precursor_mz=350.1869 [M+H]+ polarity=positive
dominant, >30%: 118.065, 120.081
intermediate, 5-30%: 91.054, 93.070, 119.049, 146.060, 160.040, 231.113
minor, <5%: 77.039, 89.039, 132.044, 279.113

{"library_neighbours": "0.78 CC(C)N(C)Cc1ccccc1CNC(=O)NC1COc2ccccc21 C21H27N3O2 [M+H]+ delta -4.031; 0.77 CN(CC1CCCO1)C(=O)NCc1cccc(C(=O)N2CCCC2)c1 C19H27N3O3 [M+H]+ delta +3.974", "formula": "C21H23N3O2", "precursor_ion": "C21H24N3O2+", "rdbe": "12", "smiles": "O=C(NCc1cccc(C(=O)N2CCCC2)c1)N1Cc2ccccc2C1", "name": "N-{[3-(pyrrolidine-1-carbonyl)phenyl]methyl}-2,3-dihydro-1H-isoindole-2-carboxamide", "instrument": "Bruker timsTOF Pro 2", "collision_energy": "40 eV", "ccs": "189.5"}
